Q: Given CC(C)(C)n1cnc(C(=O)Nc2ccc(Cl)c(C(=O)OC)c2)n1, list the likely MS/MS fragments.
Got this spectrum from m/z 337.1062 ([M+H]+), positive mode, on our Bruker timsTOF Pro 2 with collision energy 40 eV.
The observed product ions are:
strong (>30%): 179.9853 249.0180
medium (5-30%): 96.0197
weak (<5%): 123.9955 151.9912 154.0059 221.0234 263.0346
CCS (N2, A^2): 274.1
